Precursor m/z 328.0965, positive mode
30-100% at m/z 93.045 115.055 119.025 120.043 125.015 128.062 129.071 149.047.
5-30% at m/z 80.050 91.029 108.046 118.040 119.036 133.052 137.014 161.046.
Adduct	[M+H]+
Neutral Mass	327.0887
Candidate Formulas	C11H11F2N7O3 (+0.2 ppm), C16H14ClN5O (+1.6 ppm), C14H10FN7O2 (+3.7 ppm), C9H19ClN5O4P (+8.9 ppm), C6H17F4N7S2 (-9.4 ppm); 68 CHNOPSFCl formulas within 10 ppm
Formula	C16H14ClN5O
Fragments	161.046 C7H5N4O+, 137.014 C8H6Cl+, 129.071 C10H9+, 128.062 C10H8+, 125.015 C7H6Cl+, 119.036 C5H3N4+, 115.055 C9H7+, 80.050 C5H6N+
Diagnostic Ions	125.015 = chlorobenzyl
Smiles	O=C(NC1CC(c2ccc(Cl)cc2)C1)c1cnc2[nH]nnc2c1
Name	N-[(1r,3r)-3-(4-chlorophenyl)cyclobutyl]-3H-[1,2,3]triazolo[4,5-b]pyridine-6-carboxamide
Instrument	Bruker timsTOF Pro 2
Collision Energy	60 eV
Ccs	192.9
